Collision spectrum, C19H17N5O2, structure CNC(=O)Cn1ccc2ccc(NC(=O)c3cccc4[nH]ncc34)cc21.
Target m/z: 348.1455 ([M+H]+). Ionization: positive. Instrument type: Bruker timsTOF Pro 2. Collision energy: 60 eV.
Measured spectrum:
- strong: 90.0340, 117.0450 [C7H5N2+], 145.0400 [C8H5N2O+]
- medium: 145.0767 [C9H9N2+]
- weak: 118.0651 [C8H8N+], 128.0502 [C9H6N+], 144.0684 [C9H8N2+], 146.0591, 171.0549 [C10H7N2O+]
CCS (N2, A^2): 184.6
